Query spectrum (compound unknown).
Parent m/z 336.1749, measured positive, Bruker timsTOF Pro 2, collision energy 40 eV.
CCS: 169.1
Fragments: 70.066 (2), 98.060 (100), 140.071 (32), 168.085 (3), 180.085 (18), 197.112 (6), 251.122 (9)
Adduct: [M+H]+
Formula: C17H25N3O2S
Groups: amide, lactam, piperidine, thiazole
Smiles: Cc1nc(C2CCCN(C(=O)CCN3CCCC3=O)C2)sc1C
